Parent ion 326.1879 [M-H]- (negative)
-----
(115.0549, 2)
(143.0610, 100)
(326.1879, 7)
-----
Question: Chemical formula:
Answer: C19H25N3O2
Question: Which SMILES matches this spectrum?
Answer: CC(C)CC1CC(NC(=O)c2cn[nH]c2-c2ccccc2)CCO1
Question: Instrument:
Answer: Orbitrap ID-X
Question: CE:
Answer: NCE 45%
